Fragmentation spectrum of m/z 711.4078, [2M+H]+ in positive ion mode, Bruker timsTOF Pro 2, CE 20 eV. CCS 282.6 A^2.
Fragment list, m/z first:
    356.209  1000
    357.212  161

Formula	C19H25N5O2
Fragments	356.209 C19H26N5O2+
Rdbe	10
